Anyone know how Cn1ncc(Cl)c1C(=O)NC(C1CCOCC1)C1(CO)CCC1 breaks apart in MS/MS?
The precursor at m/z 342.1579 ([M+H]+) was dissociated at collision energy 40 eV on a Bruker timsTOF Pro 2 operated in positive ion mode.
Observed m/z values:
moderate:
91.0551 [C7H7+] / 119.0857 [C9H11+] / 105.0706 [C8H9+] / 121.1023 [C9H13+] / 81.0704 [C6H9+] / 95.0861 [C7H11+] / 83.0499 [C5H7O+]
major:
117.0224 [C4H6ClN2+] / 143.0016 [C5H4ClN2O+] / 160.0277 [C5H7ClN3O+] / 93.0706 [C7H9+] / 79.0549 [C6H7+]
Collision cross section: 183.8
